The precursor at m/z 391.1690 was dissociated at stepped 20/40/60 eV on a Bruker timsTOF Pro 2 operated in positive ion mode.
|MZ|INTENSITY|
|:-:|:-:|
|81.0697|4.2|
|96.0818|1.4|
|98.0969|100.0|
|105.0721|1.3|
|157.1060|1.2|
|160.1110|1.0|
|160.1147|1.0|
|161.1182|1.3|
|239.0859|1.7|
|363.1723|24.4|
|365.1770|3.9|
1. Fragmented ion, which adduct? [M+H-CH3OH]+
2. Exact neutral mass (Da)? 422.1875
3. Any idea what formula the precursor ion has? C20H27N2O4S+
4. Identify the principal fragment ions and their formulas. 363.1723 C19H27N2O3S+, 98.0969 C6H12N+, 81.0697 C6H9+
5. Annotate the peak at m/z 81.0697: C6H9+
6. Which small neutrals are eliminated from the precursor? CO (carbon monoxide) to 363.1723
7. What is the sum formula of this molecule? C21H30N2O5S
8. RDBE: 8
9. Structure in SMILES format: COC(=O)C1(NC(=O)CCc2ccc(S(=O)(=O)N3CCCC3)cc2)CCCCC1
